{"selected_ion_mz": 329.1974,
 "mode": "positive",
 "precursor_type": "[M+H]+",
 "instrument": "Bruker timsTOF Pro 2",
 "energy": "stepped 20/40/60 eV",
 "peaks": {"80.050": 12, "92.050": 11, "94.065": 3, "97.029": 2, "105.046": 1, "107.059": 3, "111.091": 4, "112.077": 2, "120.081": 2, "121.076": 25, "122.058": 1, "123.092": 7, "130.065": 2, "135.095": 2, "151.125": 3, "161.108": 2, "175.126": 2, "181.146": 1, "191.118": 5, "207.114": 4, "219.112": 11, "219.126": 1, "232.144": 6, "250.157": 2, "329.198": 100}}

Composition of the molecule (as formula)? C18H24N4O2. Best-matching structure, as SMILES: Cc1nn(C)c(C)c1C1OCCC1C(=O)N(C)Cc1ccncc1.
